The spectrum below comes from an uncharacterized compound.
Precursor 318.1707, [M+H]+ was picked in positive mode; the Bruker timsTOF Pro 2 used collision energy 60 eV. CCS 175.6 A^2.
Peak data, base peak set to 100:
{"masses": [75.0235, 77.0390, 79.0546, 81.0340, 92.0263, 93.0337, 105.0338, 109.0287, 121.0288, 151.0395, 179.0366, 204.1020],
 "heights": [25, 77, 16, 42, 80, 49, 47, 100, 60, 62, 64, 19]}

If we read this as [M+H]+, the neutral should be 318.1707 - 1.0073 = 317.1634 Da.
Against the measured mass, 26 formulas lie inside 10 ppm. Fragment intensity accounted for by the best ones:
C11H23N7O2S +0.1 ppm, 90%
C18H23NO4 +2.3 ppm, 90%
C12H24N5O3P +5.5 ppm, 87%
C11H20FN7O3 +7.1 ppm, 90%
Fragment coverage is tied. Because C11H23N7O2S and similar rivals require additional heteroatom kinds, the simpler C18H23NO4 is chosen (+2.3 ppm; RDBE 8).
Observed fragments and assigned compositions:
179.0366 C12H5NO+, loss of C6H19O3
151.0395 C8H7O3+, loss of C10H17NO
121.0288 C7H5O2+, loss of C11H19NO2
105.0338 C7H5O+, loss of C11H19NO3; benzoyl
93.0337 C6H5O+, loss of C12H19NO3
92.0263 C6H4O+, loss of C12H20NO3
81.0340 C5H5O+, loss of C13H19NO3
77.0390 C6H5+, loss of C12H19NO4; phenyl
75.0235 C6H3+, loss of C12H21NO4
Fragment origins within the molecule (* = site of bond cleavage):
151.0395 *c1cccc(OCC(=O)O)c1
121.0288 *Oc1cccc(C(*)=O)c1
93.0337 *Oc1cccc(*)c1
92.0263 *Oc1cccc(*)c1
In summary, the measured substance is CC=CCC1CCCN(C(=O)c2cccc(OCC(=O)O)c2)C1, of composition C18H23NO4.
